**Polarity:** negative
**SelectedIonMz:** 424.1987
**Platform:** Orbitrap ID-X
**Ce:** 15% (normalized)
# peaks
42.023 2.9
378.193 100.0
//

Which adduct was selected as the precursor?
[M+HCOO]-
Composition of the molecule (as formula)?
C21H25N5O2
Precursor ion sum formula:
C22H26N5O4-
Candidate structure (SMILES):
Cc1cc(CC(=O)NC2CC(Cn3ccnc3-c3ccccc3)CC2O)n[nH]1
